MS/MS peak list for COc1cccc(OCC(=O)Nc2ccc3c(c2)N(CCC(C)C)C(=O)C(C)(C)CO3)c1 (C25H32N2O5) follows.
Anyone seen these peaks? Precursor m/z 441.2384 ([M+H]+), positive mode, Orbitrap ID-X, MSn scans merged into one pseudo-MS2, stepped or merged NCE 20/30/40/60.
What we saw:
Strong (30-100%): 289.191	277.191	371.196	219.113	205.097 | Medium (5-30%): 423.228	263.106	218.105
